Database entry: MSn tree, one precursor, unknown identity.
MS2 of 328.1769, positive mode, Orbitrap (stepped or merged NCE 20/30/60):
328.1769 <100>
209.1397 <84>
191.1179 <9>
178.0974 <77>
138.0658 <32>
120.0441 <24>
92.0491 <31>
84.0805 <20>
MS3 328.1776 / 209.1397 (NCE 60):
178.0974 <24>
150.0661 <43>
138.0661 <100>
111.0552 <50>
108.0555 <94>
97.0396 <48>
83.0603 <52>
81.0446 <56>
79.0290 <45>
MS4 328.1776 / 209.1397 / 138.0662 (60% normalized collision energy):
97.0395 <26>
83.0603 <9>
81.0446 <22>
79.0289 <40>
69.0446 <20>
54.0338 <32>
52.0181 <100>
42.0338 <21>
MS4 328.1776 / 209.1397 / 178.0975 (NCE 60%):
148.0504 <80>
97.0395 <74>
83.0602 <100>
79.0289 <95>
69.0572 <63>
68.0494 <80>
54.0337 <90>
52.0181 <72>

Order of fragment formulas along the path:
C17H22N5O2+, minus C7H5NO gives C10H17N4O+, minus C4H9N gives C6H8N3O+
C17H22N5O2+, minus C7H5NO gives C10H17N4O+, minus CH5N gives C9H12N3O+
1. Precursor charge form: [M+H]+
2. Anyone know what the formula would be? C17H21N5O2
3. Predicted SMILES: COc1nccnc1N1CCC(N(C)C(=O)Cc2cccnc2)C1
